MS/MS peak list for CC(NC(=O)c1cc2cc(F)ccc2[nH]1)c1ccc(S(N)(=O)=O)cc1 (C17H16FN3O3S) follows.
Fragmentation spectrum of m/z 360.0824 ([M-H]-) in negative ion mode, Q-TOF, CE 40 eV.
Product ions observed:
Tall (30-100%): 134.0413 [C8H5FN-]; 156.0125 [C6H6NO2S-]; 182.0282 [C8H8NO2S-]; 281.0740 | Medium (5-30%): 118.0659 [C8H8N-]; 199.0550; 225.0342 [C9H9N2O3S-]; 360.0821 [C17H15FN3O3S-]
